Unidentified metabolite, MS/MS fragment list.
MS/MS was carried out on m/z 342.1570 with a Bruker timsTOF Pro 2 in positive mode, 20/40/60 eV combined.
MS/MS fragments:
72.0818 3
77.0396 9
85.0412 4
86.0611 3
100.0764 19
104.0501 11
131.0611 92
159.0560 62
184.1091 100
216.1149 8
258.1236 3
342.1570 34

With [M+H]+ as the ion type, we get M = 342.1570 - 1.0073 = 341.1497.
Got 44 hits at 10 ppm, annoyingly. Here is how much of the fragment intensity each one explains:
C17H19N5O3 +2.7 ppm, 100%
C12H20ClN9O +5.2 ppm, 100%
C11H20N9O2P +5.8 ppm, 100%
C12H17F2N9O -7.9 ppm, 100%
Equal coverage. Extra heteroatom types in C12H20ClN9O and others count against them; C17H19N5O3 stands (+2.7 ppm, RDBE 11).
Sub-formulas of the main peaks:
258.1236 C14H16N3O2+, loss of C3H4N2O
216.1149 C12H14N3O+, loss of C5H6N2O2
184.1091 C8H14N3O2+, loss of C9H6N2O
159.0560 C9H7N2O+, loss of C8H13N3O2
131.0611 C8H7N2+, loss of C9H13N3O3
100.0764 C5H10NO+, loss of C12H10N4O2; methylene-morpholinium
85.0412 C3H5N2O+, loss of C14H15N3O2
77.0396 C6H5+, loss of C11H15N5O3; phenyl
The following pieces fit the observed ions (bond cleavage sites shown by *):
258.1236 *C1CN(C(=O)Cc2n[nH]c3ccccc23)CC(C)O1
216.1149 *C(C)CN(*)C(=O)Cc1n[nH]c2ccccc12
184.1091 *N1CC(C)OC(c2nnc(C)o2)C1
159.0560 *C(=O)Cc1n[nH]c2ccccc12
Matched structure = 2-(1H-indazol-3-yl)-1-[(2R,6R)-2-methyl-6-(5-methyl-1,3,4-oxadiazol-2-yl)morpholin-4-yl]ethan-1-one, C17H19N5O3, O1C(C)CN(C(=O)Cc2n[nH]c3ccccc23)CC1c1nnc(C)o1
